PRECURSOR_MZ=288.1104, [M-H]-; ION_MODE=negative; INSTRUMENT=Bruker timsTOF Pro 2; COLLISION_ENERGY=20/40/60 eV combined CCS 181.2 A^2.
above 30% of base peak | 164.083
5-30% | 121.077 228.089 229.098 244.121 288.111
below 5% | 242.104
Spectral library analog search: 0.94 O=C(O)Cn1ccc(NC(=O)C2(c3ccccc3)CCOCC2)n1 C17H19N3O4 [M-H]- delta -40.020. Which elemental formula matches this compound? C13H15N5O3. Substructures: carboxylic acid, amide, pyrazole. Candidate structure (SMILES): Cn1nc(C(=O)Nc2ccn(CC(=O)O)n2)cc1C1CC1.
